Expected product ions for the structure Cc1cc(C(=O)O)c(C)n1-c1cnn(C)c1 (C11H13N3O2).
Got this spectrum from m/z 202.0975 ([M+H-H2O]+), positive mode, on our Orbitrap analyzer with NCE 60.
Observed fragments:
# S, above 30% of base peak
95.0488; 79.0539 [C6H7+]; 65.0383; 118.0522; 42.0337; 133.0757; 107.0600; 67.0539
